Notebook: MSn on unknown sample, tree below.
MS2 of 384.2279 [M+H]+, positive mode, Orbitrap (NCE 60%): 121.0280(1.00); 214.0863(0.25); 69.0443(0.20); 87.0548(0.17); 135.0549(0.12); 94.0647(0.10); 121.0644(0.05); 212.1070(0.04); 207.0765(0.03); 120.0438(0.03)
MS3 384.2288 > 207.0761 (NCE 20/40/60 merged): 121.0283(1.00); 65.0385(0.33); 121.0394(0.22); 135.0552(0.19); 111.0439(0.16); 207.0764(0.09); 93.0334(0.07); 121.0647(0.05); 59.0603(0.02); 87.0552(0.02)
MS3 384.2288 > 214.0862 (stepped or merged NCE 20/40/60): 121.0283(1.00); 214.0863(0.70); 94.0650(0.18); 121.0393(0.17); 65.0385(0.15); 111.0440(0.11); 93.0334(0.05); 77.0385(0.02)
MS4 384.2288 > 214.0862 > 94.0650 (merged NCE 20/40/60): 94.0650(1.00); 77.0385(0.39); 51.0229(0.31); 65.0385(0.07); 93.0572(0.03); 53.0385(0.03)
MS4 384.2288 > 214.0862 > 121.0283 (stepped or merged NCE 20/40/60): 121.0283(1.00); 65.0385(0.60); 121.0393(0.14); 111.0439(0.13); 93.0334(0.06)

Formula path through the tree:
C22H30N3O3+ -(C12H19N)-> C10H11N2O3+
Formula: C22H29N3O3
Smiles: CC(Oc1ccc(C(=O)Nc2c(C(C)C)cccc2C(C)C)cc1)C(=O)NN
